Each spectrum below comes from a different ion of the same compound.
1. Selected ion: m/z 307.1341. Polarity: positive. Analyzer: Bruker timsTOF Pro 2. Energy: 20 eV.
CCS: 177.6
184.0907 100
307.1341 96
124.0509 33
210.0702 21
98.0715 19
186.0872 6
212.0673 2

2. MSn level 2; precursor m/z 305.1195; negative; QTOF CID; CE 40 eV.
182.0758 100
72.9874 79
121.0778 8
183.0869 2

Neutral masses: 306.1268 from 307.1341 as [M+H]+; 306.1268 from 305.1195 as [M-H]-.
1. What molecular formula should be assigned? C13H18N6OS
2. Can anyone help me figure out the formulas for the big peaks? from the [M-H]- precursor, 182.0758 C8H12N3S-
3. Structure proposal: Cn1cc(NC(=O)Nc2nnc(CC3CCCC3)s2)cn1
